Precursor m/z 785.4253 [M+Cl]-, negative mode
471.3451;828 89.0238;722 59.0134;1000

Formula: C41H66O12
Major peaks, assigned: 89.0238 C3H5O3-, 59.0134 C2H3O2-
Identify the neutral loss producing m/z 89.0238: C38H61ClO9
Chemical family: Triterpenoids
Which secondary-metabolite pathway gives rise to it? Terpenoids; Triterpenoids
Top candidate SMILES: O=C(O)C12CCC(C)(C)CC1C1=CCC3C4(C)CCC(OC5OCC(O)C(O)C5OC5OC(C)C(O)C(O)C5O)C(C)(CO)C4CCC3(C)C1(C)CC2
So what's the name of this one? alpha-Hederin
Taxa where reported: Hedera helix, Kalopanax septemlobus, Hedera taurica and 24 more
Instrument: Orbitrap ID-X
CE: 60% (normalized)
